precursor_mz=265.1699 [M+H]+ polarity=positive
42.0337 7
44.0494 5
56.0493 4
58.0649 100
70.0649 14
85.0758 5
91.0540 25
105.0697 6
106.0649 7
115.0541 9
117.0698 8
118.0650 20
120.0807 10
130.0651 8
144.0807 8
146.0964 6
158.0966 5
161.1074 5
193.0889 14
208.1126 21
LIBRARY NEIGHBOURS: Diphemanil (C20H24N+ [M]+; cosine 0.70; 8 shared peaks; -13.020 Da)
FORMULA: C18H20N2
FRAGMENTS: 208.1126 C15H14N+; 193.0889 C14H11N+; 120.0807 C8H10N+; 118.0650 C8H8N+; 115.0541 C9H7+; 91.0540 C7H7+; 70.0649 C4H8N+; 58.0649 C3H8N+
SMILES: N12CCN(C)CC1c1ccccc1Cc1ccccc12
NAME: mianserin
INSTRUMENT: Orbitrap ID-X
COLLISION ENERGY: NCE 60%
